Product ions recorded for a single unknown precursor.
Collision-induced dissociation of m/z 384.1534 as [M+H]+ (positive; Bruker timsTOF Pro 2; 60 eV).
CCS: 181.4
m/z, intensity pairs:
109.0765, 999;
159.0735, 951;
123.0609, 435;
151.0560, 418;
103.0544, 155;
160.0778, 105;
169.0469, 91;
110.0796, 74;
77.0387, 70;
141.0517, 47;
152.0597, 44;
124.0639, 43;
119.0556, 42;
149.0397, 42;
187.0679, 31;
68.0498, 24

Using [M+H]+, the arithmetic 384.1534 - 1.0073 gives 383.1461 Da for M.
Of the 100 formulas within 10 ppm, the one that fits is C18H20F3N3O3 (+1.2 ppm, RDBE 9).
Explained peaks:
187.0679 C8H9F2N2O+, loss of C10H12FNO2
149.0397 C9H6FO+, loss of C9H15F2N3O2
123.0609 C8H8F+, loss of C10H13F2N3O3
109.0765 C6H9N2+, loss of C12H12F3NO3
103.0544 C8H7+, loss of C10H14F3N3O3
77.0387 C6H5+, loss of C12H16F3N3O3; phenyl
Pieces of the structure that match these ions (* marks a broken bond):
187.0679 *C(=O)Cc1c(C)nn(C(F)F)c1C
109.0765 *Cc1c(C)nn(*)c1C
Correct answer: O=C(Cc1c(C)nn(C(F)F)c1C)NCCc1cc(F)cc2c1OCOC2 with formula C18H20F3N3O3
